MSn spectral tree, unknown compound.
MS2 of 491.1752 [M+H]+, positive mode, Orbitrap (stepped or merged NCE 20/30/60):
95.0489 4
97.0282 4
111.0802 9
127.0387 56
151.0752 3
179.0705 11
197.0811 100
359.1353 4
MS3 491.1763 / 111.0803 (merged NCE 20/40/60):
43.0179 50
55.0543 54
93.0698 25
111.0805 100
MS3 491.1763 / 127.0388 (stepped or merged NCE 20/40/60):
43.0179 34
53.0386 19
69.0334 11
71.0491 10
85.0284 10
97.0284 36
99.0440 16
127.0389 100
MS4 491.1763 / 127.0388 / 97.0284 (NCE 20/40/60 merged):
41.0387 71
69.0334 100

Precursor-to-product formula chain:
C21H31O13+, minus C14H20O12 gives C7H11O+
C21H31O13+, minus C15H24O10 gives C6H7O3+, minus CH2O gives C5H5O2+
Formula: C21H30O13
Smiles: C=CC1C(OC2OC(COC3OCC(O)(CO)C3O)C(O)C(O)C2O)OC=C2C(=O)OCCC21
Name: 6'-O-beta-D-Apiofuranosylsweroside
